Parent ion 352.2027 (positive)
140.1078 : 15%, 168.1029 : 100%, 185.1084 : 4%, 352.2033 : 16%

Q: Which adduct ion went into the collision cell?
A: [M+H]+
Q: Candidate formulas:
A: C14H25N9S (+0.2 ppm), C21H25N3O2 (+2.1 ppm), C18H26F5N (-8.9 ppm), C11H29N9S2 (-9.4 ppm); 32 CHNOPSFCl formulas within 10 ppm
Q: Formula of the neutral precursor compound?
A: C21H25N3O2
Q: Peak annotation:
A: 185.1084 C12H13N2+; 168.1029 C9H14NO2+; 140.1078 C8H14NO+
Q: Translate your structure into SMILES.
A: O=C(CN1CCCCCCC1=O)NC(c1ccccc1)c1ccccn1
Q: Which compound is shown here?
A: 2-(2-oxoazocan-1-yl)-N-[phenyl(pyridin-2-yl)methyl]acetamide
Q: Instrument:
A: Bruker timsTOF Pro 2
Q: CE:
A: 20 eV
Q: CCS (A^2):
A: 185.1
